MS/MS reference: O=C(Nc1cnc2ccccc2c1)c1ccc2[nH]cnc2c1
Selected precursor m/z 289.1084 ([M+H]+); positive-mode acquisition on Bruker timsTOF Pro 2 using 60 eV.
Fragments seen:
above 30% of base peak: 90.034	117.046
5-30%: 91.055	128.050	145.040	145.077	171.056
CCS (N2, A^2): 171.4
